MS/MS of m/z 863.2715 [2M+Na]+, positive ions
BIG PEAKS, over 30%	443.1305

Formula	C20H19F3N4O3
Instrument	Bruker timsTOF Pro 2
Collision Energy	stepped 20/40/60 eV
Ccs	276.6
